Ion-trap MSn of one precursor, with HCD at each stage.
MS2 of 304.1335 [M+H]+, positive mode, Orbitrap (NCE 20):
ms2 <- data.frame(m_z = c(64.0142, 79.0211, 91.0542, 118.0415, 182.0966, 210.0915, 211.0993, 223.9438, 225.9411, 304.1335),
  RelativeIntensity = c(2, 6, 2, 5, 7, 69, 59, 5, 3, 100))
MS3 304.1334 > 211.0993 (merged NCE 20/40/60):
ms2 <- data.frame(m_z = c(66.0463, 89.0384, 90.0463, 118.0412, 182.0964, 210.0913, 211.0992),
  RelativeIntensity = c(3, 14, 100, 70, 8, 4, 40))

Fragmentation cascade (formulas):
C20H18NO2+ -(C6H5O)-> C14H13NO+
1. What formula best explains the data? C20H17NO2
2. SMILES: O=C(Nc1ccccc1)c1ccc(COc2ccccc2)cc1
